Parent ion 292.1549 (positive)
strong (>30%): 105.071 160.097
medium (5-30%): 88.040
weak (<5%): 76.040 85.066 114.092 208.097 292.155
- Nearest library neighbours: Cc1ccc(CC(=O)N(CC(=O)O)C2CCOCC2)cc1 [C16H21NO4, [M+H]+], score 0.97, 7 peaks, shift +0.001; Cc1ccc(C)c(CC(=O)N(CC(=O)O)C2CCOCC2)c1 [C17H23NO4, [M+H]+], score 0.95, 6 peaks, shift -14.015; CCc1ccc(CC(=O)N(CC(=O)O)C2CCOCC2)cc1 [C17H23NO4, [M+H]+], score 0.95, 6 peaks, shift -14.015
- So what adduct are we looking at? [M+H]+
- Which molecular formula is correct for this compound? C16H21NO4
- Fragment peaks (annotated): 160.097 C7H14NO3+; 105.071 C8H9+; 88.040 C3H6NO2+
- Write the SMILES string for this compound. Cc1cccc(CC(=O)N(CC(=O)O)C2CCOCC2)c1
- Best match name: 2-[2-(3-methylphenyl)-N-(oxan-4-yl)acetamido]acetic acid
- Instrument: Bruker timsTOF Pro 2
- Energy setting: 20 eV
- Collision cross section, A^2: 167.7
